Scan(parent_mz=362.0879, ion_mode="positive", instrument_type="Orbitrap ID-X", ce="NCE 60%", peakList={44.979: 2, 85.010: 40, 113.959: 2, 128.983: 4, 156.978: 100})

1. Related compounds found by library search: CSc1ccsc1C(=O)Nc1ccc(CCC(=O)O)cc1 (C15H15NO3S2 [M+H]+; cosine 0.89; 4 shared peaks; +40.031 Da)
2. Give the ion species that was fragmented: [M+H]+
3. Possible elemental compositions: C18H19NO3S2 (0.0 ppm), C17H19Cl2F2NO (-1.5 ppm), C13H19F4NO2S2 (+3.6 ppm), C12H16ClN5O6 (+4.7 ppm); 56 CHNOPSFCl formulas within 5 ppm
4. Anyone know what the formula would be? C18H19NO3S2
5. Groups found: ester; amide; thioether; benzene ring; thiophene
6. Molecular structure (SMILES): CCOC(=O)C1Cc2ccccc2CN1C(=O)c1ccc(SC)s1
